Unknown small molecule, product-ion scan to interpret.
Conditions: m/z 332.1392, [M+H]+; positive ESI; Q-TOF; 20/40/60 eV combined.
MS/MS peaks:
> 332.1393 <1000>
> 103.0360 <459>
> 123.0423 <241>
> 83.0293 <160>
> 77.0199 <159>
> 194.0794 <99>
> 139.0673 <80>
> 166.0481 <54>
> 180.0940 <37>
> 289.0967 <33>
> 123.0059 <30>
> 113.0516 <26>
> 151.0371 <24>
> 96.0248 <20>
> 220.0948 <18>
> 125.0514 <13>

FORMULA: C15H17F4N3O
SMILES: O=C(N1CCN(c2ccc(F)cn2)CC1)C1(C(F)(F)F)CCC1
